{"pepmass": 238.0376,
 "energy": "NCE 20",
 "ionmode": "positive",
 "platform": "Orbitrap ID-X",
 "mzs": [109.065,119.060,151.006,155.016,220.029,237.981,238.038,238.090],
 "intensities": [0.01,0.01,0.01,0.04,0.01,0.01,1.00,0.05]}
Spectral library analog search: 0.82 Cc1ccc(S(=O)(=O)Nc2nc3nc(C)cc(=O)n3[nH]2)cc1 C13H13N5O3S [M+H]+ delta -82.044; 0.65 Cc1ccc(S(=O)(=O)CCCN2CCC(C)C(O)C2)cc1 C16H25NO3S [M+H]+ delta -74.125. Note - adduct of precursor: [M+H]+. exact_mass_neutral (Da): 237.0305. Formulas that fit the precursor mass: C10H8ClN3O2 (-0.8 ppm), C7H11NO6S (-1.6 ppm), C5H9Cl2N7 (+2.8 ppm), C6H6F3N5S (+3.0 ppm); 10 CHNOPSFCl formulas within 5 ppm. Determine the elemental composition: C10H8ClN3O2.
